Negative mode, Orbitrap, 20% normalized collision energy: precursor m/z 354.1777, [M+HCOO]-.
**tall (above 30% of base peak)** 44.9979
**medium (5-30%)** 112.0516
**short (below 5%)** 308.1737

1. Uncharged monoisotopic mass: 309.1801
2. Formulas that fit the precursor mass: C14H31NO2S2 (-0.4 ppm), C12H25F2N5S (-1.2 ppm), C14H23N5O3 (-1.9 ppm); 6 CHNOPSFCl formulas within 5 ppm
3. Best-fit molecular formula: C14H23N5O3
4. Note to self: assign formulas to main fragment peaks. 112.0516 C4H6N3O-
5. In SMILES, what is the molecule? COCc1cn(C2CCN(C(=O)NC3CCOCC3)C2)nn1
